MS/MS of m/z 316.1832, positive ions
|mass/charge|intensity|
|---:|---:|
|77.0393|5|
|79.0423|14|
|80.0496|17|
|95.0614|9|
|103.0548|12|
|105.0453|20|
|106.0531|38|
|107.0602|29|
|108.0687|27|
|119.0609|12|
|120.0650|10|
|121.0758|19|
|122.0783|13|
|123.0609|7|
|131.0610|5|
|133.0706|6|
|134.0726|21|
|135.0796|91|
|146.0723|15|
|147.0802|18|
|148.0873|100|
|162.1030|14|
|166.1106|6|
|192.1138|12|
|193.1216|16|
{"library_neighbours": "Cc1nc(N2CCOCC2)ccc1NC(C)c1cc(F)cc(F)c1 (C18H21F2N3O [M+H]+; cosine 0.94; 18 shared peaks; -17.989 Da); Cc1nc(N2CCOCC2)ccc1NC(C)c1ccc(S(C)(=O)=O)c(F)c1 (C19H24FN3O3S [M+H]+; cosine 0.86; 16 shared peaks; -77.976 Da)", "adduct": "[M+H]+", "formula": "C18H22FN3O", "smiles": "Cc1nc(N2CCOCC2)ccc1NC(C)c1ccccc1F", "instrument": "Bruker timsTOF Pro 2", "collision_energy": "60 eV"}
